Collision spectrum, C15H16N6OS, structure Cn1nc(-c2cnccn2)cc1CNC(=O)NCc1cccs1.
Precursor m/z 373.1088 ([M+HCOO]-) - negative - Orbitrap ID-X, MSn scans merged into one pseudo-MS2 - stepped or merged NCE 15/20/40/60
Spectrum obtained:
- above 30% of base peak: 44.998 82.996 112.023 327.103
- 5-30%: 54.035 132.057 138.002 159.067
